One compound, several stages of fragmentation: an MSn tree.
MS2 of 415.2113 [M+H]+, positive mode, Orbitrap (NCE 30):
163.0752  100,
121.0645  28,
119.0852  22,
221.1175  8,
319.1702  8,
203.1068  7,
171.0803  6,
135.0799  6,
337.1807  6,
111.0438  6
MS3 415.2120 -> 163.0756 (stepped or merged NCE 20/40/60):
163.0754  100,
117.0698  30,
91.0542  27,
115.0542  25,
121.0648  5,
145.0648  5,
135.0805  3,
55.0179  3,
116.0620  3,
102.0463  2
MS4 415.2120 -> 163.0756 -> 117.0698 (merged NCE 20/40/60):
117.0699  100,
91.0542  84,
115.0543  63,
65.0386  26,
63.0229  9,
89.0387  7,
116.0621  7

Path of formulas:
C24H31O6+ -(C14H20O4)-> C10H11O2+ -(CH2O2)-> C9H9+
{"formula": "C24H30O6", "class": "Steroids and steroid derivatives / Steroid lactones", "smiles": "COC(=O)C1CC2=CC(=O)CCC2(C)C23OC2CC2(C)C(CCC24CCC(=O)O4)C13", "name": "Eplerenone"}
